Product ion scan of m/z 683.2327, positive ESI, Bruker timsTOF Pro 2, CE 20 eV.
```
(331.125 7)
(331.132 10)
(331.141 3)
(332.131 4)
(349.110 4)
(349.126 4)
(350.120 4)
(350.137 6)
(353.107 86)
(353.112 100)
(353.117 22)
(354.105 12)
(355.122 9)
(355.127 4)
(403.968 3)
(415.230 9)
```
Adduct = [2M+Na]+
Formula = C17H18N2O5
